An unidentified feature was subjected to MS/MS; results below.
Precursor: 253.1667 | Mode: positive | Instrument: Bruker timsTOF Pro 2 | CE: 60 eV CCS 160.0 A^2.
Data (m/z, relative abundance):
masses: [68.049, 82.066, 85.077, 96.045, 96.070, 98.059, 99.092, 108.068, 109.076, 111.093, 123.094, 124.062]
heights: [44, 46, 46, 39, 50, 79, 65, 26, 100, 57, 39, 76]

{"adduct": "[M+H]+", "formula": "C12H20N4O2", "smiles": "Cc1nn(C)c(C)c1OCC(=O)N1CCC(N)C1", "name": "1-(3-aminopyrrolidin-1-yl)-2-[(1,3,5-trimethyl-1H-pyrazol-4-yl)oxy]ethan-1-one"}
